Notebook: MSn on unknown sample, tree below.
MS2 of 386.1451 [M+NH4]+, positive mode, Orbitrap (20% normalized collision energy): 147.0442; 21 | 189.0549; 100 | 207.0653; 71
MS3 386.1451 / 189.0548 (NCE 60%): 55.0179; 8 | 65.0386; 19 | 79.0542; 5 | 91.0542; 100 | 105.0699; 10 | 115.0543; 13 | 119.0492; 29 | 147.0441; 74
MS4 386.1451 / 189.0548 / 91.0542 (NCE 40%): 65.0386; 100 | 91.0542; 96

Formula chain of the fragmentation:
C17H24NO9+, minus C6H15NO6 gives C11H9O3+, minus C4H2O3 gives C7H7+
- Formula: C17H20O9
- Assigned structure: O=C(O)CCc1cc2ccoc2cc1OC1OC(CO)C(O)C(O)C1O
- Known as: Cnidioside A
